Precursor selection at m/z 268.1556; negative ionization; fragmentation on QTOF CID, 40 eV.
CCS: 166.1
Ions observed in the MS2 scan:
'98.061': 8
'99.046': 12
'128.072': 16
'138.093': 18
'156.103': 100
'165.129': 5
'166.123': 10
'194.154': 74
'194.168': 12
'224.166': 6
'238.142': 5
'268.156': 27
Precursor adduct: [M-H]-. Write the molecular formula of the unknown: C14H23NO4. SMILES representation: O=C(O)CCC1CCCN(C(=O)C2CCCOC2)C1.
